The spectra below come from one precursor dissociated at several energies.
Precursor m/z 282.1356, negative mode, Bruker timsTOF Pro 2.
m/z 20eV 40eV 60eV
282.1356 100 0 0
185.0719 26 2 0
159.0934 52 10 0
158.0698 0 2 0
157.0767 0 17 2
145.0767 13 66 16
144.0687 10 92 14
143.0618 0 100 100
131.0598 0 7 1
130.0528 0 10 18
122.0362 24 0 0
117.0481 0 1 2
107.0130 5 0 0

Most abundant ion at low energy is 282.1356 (C15H16N5O-); at high energy it is 143.0618 (C9H7N2-).
1. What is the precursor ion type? [M-H]-
2. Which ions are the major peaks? 185.0719 C11H9N2O-, 159.0934 C10H11N2-, 157.0767 C10H9N2-, 145.0767 C9H9N2-, 144.0687 C9H8N2-, 143.0618 C9H7N2-, 130.0528 C8H6N2-, 122.0362 C5H4N3O-
3. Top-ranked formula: C15H17N5O
4. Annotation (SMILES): CCc1nc2ccccc2n1CC(=O)Nc1cnn(C)c1
